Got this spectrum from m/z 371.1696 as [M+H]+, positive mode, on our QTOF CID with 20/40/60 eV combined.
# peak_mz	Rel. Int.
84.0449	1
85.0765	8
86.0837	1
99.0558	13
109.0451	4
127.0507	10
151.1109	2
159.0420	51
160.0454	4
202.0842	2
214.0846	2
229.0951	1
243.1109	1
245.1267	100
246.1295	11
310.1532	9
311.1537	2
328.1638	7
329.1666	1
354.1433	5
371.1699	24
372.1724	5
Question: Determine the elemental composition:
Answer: C17H21F3N4O2
Question: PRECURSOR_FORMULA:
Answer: C17H22F3N4O2+
Question: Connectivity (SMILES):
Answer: C1(NC(N)=O)(C(=O)N2CCN(Cc3cccc(C(F)(F)F)c3)CC2)CC1
